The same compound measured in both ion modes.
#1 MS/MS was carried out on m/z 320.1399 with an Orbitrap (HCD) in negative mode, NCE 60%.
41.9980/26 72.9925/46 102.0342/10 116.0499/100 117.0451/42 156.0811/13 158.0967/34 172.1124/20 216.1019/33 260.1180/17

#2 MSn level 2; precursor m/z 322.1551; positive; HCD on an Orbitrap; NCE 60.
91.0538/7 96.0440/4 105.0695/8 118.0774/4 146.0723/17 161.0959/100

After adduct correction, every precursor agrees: 321.1472 from 320.1399 as [M-H]-, 321.1478 from 322.1551 as [M+H]+.
FORMULA	C19H19N3O2
FRAGMENTS	from the [M-H]- precursor, 260.1180 C17H14N3-, 158.0967 C11H12N-, 156.0811 C11H10N-, 117.0451 C7H5N2-, 41.9980 CNO-
SMILES	CC(C)(C)c1ccc(C(=O)Nc2cc(-c3ccccn3)no2)cc1
NAME	4-TERT-BUTYL-N-[3-(PYRIDIN-2-YL)-1,2-OXAZOL-5-YL]BENZAMIDE
